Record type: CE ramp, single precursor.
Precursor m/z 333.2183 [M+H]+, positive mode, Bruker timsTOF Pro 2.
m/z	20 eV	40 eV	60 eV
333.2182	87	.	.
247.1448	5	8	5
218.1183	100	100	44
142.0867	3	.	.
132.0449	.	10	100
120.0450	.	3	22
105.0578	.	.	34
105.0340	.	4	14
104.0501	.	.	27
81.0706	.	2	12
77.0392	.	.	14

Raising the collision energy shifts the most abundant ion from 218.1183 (C13H16NO2+) to 132.0449 (C8H6NO+).
Deduce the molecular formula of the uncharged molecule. C19H28N2O3. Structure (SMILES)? CC1CN(C(=O)c2ccc(NCCC3CCCO3)cc2)CC(C)O1.
